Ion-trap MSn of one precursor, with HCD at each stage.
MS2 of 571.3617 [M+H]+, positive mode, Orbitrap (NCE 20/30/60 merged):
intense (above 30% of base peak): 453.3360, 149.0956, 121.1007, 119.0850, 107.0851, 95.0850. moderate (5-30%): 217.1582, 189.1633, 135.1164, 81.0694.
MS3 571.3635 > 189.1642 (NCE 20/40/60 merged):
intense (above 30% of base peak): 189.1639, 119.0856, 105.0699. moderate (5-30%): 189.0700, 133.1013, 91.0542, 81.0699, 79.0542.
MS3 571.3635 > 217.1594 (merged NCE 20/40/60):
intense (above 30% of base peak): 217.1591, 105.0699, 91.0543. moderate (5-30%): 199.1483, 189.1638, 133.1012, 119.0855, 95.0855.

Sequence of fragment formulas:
C34H51O7+ -(C20H30O7)-> C14H21+
C34H51O7+ -(C19H30O6)-> C15H21O+
Molecular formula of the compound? C34H50O7
Translate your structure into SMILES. CC1(C(=O)O)CCC2(C)CCC3(C)C(=CC(=O)C4C5(C)CCC(OC(=O)CCC(=O)O)C(C)(C)C5CCC43C)C2C1
Compound: carbenoxolone
